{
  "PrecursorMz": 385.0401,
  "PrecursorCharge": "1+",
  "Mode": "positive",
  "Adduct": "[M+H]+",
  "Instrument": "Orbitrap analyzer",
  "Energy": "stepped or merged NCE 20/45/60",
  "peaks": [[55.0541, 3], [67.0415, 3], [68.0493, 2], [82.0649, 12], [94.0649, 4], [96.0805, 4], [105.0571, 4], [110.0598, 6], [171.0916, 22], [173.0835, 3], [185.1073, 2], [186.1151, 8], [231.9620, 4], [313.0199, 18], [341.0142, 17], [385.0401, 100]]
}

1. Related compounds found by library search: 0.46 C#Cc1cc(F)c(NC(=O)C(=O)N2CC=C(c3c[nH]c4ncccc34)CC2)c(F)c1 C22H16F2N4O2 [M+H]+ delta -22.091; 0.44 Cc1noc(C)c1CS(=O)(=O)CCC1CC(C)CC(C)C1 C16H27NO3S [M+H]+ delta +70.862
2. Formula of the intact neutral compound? C15H17IN2O2
3. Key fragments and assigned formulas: 341.0142 C13H14IN2O+, 313.0199 C12H14IN2+, 171.0916 C11H11N2+
4. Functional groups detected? lactam, benzene ring, morpholine
5. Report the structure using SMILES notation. C1COCCN1C1=CCCN(c2ccc(I)cc2)C1=O
